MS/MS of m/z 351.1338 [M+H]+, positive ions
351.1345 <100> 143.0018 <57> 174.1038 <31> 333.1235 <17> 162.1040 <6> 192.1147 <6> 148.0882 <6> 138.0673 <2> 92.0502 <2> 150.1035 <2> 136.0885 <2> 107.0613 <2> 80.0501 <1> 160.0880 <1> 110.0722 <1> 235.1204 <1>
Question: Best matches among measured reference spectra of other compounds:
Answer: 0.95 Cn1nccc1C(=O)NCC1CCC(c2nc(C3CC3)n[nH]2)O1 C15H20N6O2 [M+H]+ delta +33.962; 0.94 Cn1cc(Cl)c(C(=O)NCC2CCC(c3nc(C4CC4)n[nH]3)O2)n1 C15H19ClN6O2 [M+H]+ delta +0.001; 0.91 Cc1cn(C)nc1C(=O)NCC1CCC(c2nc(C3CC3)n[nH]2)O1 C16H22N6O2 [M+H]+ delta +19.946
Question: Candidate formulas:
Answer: C18H20F2N2OS (+0.2 ppm), C15H19ClN6O2 (+2.1 ppm), C21H19FN2S (+3.5 ppm), C21H16F2N2O (+9.9 ppm); 87 CHNOPSFCl formulas within 10 ppm
Question: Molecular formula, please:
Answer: C15H19ClN6O2
Question: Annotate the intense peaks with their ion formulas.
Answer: 333.1235 C15H18ClN6O+; 143.0018 C5H4ClN2O+
Question: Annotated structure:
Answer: n1[nH]c(C2CCC(CNC(=O)c3c(Cl)cnn3C)O2)nc1C1CC1
Question: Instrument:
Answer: Bruker timsTOF Pro 2
Question: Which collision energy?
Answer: 20/40/60 eV combined
Question: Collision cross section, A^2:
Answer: 179.7
